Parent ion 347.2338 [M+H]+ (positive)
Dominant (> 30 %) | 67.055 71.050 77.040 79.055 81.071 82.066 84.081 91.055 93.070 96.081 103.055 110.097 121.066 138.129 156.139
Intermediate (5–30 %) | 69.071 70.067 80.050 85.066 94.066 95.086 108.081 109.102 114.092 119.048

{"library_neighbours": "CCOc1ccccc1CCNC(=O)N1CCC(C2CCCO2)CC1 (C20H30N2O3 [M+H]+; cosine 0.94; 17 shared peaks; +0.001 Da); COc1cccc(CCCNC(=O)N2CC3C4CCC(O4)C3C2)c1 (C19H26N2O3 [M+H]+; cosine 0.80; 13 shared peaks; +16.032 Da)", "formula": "C20H30N2O3", "fragments": "156.139 C9H18NO+; 138.129 C9H16N+; 121.066 C8H9O+; 96.081 C6H10N+; 93.070 C7H9+; 91.055 C7H7+; 82.066 C5H8N+; 77.040 C6H5+", "groups": "urea, benzene ring, piperidine", "smiles": "CCOc1cccc(CCNC(=O)N2CCC(C3CCCO3)CC2)c1", "instrument": "Bruker timsTOF Pro 2", "collision_energy": "60 eV", "ccs": "185.3"}
